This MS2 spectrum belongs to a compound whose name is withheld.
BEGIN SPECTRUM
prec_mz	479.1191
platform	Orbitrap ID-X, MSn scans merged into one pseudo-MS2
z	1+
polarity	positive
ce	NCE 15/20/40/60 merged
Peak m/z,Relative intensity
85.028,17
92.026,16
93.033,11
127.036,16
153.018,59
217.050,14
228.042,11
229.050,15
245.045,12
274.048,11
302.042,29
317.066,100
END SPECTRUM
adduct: [M+H]+
formula: C22H22O12
np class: Shikimates and Phenylpropanoids; Flavonoids; Flavonols
groups: phenol; alcohol; methoxy; glycoside; benzene ring
smiles: COc1cc(-c2oc3cc(O)cc(O)c3c(=O)c2OC2OC(CO)C(O)C(O)C2O)ccc1O
name: isorhamnetin-3-O-glucoside
reported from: Ginkgo biloba, Brassica rapa, Anthyllis onobrychoides, Warburgia stuhlmannii and others
